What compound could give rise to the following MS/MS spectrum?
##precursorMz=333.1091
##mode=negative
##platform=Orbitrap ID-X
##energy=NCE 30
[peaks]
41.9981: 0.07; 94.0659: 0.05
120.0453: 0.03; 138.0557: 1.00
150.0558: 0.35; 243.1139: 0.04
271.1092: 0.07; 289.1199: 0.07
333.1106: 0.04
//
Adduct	[M-H]-
Formula	C16H18N2O6
Class	Amino acids, peptides, and analogues
Smiles	COc1cccc(C(=O)NC2CC(N)(C(=O)O)C3C(C(=O)O)C23)c1
